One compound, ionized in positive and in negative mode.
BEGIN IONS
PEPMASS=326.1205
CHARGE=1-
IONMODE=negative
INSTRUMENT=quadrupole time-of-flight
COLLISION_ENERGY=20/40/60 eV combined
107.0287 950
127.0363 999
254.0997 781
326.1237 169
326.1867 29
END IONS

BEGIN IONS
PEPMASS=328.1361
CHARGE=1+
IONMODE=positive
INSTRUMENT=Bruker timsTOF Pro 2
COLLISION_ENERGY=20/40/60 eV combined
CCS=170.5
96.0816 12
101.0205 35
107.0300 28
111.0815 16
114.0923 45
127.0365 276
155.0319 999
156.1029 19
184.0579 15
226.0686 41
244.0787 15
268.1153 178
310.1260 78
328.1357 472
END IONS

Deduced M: 327.1278 from 326.1205 as [M-H]-, 327.1288 from 328.1361 as [M+H]+.
formula	C16H19F2NO4
fragments	from the [M+H]+ precursor, 310.1260 C16H18F2NO3+; 268.1153 C14H16F2NO2+; 155.0319 C8H5F2O+; 127.0365 C7H5F2+; 114.0923 C6H12NO+
smiles	Cc1cc(F)c(C(=O)N(CCC(=O)O)CC2CCCO2)cc1F
name	3-[1-(2,5-difluoro-4-methylphenyl)-N-[(oxolan-2-yl)methyl]formamido]propanoic acid
